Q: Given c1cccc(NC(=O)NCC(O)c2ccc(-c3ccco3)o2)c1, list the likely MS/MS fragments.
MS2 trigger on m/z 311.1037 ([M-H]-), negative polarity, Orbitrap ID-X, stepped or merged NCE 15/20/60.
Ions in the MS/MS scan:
-----
41.998/254 [CNO-]
79.018/36 [C5H3O-]
84.009/54 [C3H2NO2-]
92.050/144 [C6H6N-]
134.024/28 [C7H4NO2-]
135.044/73 [C8H7O2-]
190.050/363 [C10H8NO3-]
218.045/999 [C11H8NO4-]
-----
